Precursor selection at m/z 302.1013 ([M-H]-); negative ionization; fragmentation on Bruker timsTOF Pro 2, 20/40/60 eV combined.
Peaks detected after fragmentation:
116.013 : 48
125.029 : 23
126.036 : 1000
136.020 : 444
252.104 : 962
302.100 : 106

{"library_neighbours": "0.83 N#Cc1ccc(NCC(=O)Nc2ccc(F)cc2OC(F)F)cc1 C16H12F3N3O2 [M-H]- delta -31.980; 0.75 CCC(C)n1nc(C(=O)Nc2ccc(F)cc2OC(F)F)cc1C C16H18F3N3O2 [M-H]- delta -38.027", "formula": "C14H16F3NO3", "precursor_ion": "C14H15F3NO3-", "fragments": "252.104 C13H15FNO3-, 136.020 C7H3FNO-, 126.036 C6H5FNO-, 116.013 C7H2NO-", "rdbe": "6", "smiles": "C1CCC(CCC(=O)Nc2ccc(F)cc2OC(F)F)O1"}
